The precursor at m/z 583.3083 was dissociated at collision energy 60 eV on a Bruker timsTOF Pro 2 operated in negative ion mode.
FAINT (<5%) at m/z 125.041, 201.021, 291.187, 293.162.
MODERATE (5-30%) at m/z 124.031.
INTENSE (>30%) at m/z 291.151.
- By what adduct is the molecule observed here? [2M-H]-
- Deduce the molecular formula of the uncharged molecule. C16H21FN2O2
- MS2 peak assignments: 291.151 C16H20FN2O2-
- Detected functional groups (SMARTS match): lactam; phenol; tertiary amine; benzene ring; piperidine; aryl fluoride
- What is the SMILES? Fc1cc(O)cc(CN2CCC(N3CCCC3=O)CC2)c1
